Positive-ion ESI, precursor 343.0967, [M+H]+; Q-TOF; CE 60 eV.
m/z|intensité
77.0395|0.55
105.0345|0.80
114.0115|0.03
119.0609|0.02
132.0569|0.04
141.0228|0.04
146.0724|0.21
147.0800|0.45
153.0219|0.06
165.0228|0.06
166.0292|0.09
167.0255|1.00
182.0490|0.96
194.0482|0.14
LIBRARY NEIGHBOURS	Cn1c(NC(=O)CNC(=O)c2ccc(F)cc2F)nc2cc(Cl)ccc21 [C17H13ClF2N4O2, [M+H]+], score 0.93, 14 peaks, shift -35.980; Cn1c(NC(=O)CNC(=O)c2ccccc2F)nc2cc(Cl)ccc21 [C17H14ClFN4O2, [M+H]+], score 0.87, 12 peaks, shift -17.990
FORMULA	C17H15ClN4O2
DIAGNOSTIC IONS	105.0345 = benzoyl, 77.0395 = phenyl
SMILES	Cn1c(NC(=O)CNC(=O)c2ccccc2)nc2cc(Cl)ccc21
